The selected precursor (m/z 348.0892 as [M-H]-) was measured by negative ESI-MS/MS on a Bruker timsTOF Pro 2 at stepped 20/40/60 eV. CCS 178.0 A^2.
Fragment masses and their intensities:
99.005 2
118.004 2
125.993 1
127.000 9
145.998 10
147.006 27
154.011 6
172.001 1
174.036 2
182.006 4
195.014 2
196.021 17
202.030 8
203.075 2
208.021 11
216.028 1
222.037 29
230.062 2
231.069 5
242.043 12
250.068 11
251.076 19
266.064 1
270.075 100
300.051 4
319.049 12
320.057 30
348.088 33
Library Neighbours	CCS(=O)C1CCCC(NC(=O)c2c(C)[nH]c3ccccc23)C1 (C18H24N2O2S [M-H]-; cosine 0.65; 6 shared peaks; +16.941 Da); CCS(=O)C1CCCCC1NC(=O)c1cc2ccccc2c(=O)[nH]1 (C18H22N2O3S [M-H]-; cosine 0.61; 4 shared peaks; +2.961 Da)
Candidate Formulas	C15H18F3NO3S (+1.5 ppm), C13H21ClN3O4P (+1.9 ppm), C18H12FN5O2 (-2.9 ppm), C10H19N7O3S2 (-7.5 ppm), C9H17ClN9O2P (+9.6 ppm); 91 CHNOPSFCl formulas within 10 ppm
Formula	C15H18F3NO3S
Precursor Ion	C15H17F3NO3S-
Neutral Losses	C2H4 (ethylene) to 320.057
Rdbe	6
Smiles	S(=O)(CC)C1CCCCC1NC(=O)c1cc(F)c(F)c(O)c1F
Name	N-[2-(ethanesulfinyl)cyclohexyl]-2,4,5-trifluoro-3-hydroxybenzamide
